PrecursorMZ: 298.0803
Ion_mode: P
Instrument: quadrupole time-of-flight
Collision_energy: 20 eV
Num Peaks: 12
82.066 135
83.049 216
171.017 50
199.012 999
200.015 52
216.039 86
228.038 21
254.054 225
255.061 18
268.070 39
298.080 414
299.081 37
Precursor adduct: [M+H]+
Q: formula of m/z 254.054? C11H7F3N3O+
Molecular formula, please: C13H10F3N3O2
What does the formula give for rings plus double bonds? 9
Q: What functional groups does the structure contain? amide, nitrile, pyridine, morpholine, trifluoromethyl
Structure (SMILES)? N#Cc1cc(C(=O)N2C3COCC2C3)cnc1C(F)(F)F
Exam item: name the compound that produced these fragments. 5-{3-oxa-6-azabicyclo[3.1.1]heptane-6-carbonyl}-2-(trifluoromethyl)pyridine-3-carbonitrile
